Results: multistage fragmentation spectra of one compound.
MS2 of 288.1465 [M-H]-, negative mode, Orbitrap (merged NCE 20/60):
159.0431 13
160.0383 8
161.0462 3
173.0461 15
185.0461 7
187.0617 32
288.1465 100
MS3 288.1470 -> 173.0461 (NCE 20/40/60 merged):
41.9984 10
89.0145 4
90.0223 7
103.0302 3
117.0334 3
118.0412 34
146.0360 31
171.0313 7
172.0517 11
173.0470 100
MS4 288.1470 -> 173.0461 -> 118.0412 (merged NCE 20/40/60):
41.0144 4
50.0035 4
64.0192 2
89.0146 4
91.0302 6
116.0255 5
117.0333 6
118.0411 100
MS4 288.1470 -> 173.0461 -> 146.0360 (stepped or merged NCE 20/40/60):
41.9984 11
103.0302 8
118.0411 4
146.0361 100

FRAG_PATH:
C14H18N5O2- -(C6H13NO)-> C8H5N4O- -(C2HNO)-> C6H4N3-
C14H18N5O2- -(C6H13NO)-> C8H5N4O- -(CHN)-> C7H4N3O-
Which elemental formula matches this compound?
C14H19N5O2
Identify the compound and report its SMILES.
COCCN1CCN(c2nccc3c(=O)[nH]cnc23)CC1
